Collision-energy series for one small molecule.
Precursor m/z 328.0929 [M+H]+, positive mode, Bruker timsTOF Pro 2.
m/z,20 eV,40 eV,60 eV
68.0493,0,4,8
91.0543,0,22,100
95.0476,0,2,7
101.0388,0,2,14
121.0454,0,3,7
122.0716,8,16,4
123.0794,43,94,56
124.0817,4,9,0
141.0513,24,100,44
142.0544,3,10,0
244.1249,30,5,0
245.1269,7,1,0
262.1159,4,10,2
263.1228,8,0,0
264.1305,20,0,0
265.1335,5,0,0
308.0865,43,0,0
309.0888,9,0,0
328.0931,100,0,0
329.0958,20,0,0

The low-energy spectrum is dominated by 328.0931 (C14H16F2N3O2S+), the high-energy spectrum by 91.0543 (C7H7+).
formula	C14H15F2N3O2S
smiles	O=S(=O)(Cc1ccc(C(F)F)cc1)Cc1nc(C2CC2)n[nH]1
